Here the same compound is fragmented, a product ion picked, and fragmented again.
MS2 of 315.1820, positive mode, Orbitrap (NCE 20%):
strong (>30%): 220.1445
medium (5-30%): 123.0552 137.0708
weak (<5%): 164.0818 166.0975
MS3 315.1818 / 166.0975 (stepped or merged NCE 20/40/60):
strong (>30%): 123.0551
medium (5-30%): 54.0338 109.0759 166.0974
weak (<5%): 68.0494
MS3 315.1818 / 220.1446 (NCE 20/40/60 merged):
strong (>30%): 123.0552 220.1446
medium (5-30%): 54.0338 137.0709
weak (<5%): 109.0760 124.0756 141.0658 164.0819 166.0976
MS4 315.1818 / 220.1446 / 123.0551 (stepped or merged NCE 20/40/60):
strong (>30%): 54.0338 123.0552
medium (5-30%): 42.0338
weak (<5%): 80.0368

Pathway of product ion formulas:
C17H23N4O2+, minus C9H11NO gives C8H12N3O+
C17H23N4O2+, minus C5H5NO gives C12H18N3O+, minus C6H11N gives C6H7N2O+
So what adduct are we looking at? [M+H]+. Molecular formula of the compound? C17H22N4O2. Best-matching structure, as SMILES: Cc1cc(C(=O)N2CCCC(COc3ccncc3)C2)n(C)n1.
